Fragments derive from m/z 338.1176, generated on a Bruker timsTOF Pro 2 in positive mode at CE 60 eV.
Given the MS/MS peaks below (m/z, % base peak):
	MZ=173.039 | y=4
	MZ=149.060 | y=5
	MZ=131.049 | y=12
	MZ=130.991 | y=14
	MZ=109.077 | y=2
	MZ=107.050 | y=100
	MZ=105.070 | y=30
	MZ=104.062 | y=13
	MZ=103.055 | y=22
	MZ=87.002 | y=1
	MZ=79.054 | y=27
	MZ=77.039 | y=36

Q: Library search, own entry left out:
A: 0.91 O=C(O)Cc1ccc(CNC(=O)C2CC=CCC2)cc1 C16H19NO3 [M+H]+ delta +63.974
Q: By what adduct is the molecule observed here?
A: [M+H]+
Q: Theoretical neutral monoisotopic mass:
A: 337.1096
Q: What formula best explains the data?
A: C15H19N3O4S
Q: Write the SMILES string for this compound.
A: CC(C)n1cnc(S(=O)(=O)NCc2ccc(CC(=O)O)cc2)c1
